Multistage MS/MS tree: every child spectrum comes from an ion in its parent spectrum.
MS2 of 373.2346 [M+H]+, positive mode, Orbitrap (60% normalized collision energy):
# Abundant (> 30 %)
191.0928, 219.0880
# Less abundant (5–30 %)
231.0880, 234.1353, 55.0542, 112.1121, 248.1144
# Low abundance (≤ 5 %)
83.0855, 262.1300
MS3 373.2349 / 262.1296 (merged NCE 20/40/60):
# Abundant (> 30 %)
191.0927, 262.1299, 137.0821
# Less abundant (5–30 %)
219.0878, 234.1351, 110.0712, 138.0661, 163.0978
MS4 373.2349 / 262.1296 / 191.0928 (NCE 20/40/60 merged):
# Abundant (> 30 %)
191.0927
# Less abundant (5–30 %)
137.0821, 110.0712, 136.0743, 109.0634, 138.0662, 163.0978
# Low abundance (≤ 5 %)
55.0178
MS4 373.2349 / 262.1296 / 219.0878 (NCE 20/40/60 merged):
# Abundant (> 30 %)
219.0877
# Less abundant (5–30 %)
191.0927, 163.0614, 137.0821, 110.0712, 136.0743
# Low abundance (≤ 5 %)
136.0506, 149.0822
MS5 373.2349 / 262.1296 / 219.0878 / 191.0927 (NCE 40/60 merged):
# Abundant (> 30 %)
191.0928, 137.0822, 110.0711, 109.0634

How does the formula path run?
C19H29N6O2+, minus C7H13N gives C12H16N5O2+, minus C3H5NO gives C9H11N4O+
C19H29N6O2+, minus C7H13N gives C12H16N5O2+, minus C2H5N gives C10H11N4O2+, minus CO gives C9H11N4O+
Which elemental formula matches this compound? C19H28N6O2
What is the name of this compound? 1-cyclohexyl-5-oxo-N-[2-(piperazin-1-yl)pyrimidin-5-yl]pyrrolidine-3-carboxamide
Which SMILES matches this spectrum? O=C(Nc1cnc(N2CCNCC2)nc1)C1CC(=O)N(C2CCCCC2)C1
